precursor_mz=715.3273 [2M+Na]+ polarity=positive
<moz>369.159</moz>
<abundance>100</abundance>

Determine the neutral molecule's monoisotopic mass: 346.1681
Formula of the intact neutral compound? C22H22N2O2
MS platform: Bruker timsTOF Pro 2
Collision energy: 40 eV
Collision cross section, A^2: 269.1
